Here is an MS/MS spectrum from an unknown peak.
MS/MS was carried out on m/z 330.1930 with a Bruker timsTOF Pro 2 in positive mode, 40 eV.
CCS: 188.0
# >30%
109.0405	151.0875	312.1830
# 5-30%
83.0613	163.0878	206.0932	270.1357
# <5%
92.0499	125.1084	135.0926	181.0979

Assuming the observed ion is [M+H]+, M is 330.1930 - 1.0073 = 329.1857 Da.
Neutral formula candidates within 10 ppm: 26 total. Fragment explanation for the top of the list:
C17H23N5O2 +1.7 ppm, 100%
C14H24FN5O3 -1.8 ppm, 93%
C15H28N3O3P -3.4 ppm, 98%
Candidate C17H23N5O2 preferred (+1.7 ppm, RDBE 9); candidates such as C15H28N3O3P achieve the same coverage only with more heteroatom kinds.
Key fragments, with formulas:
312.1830 C17H22N5O+, loss of water (H2O)
270.1357 C14H16N5O+, loss of C3H8O
206.0932 C10H12N3O2+, loss of C7H12N2
163.0878 C9H11N2O+, loss of C8H13N3O
151.0875 C8H11N2O+, loss of C9H13N3O
109.0405 C5H5N2O+, loss of C12H19N3O
83.0613 C4H7N2+, loss of C13H17N3O2
Fragment-to-structure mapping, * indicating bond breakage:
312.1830 *CCN(CC*)c1ccc(NC(=O)c2cn(C(C)C)nc2C)nc1
206.0932 *C(=O)Nc1ccc(N2CCOCC2)cn1
163.0878 *c1ccc(N2CCOCC2)cn1
151.0875 *C(=O)c1cn(C(C)C)nc1C
On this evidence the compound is 3-methyl-N-[5-(morpholin-4-yl)pyridin-2-yl]-1-(propan-2-yl)-1H-pyrazole-4-carboxamide (C17H23N5O2), SMILES C1COCCN1c1ccc(NC(=O)c2cn(C(C)C)nc2C)nc1.
